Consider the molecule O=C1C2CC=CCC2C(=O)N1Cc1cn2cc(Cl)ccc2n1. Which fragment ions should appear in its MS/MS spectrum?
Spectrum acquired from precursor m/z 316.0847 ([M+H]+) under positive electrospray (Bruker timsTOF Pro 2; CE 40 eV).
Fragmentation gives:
STRONG [over 30%]: [165.022 [C8H6ClN2+]]
MEDIUM [5 to 30%]: [139.006	262.039 [C12H9ClN3O2+]	316.085 [C16H15ClN3O2+]]
Ion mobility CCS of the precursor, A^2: 171.0
